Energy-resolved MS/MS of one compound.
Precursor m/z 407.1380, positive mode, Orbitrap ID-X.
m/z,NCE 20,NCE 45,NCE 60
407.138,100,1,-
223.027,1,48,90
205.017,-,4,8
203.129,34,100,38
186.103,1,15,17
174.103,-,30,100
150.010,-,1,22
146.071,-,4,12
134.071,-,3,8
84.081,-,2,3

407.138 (C21H20ClN6O+) rules the low-energy spectrum, and 174.103 (C10H12N3+) rules the high-energy one.
adduct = [M+H]+
fragments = 203.129 C11H15N4+, 186.103 C11H12N3+, 174.103 C10H12N3+, 146.071 C8H8N3+
formula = C21H19ClN6O
smiles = C1C(c2nnc3ccccn23)CCCN1C(=O)c1cc(-c2ccc(Cl)cc2)n[nH]1
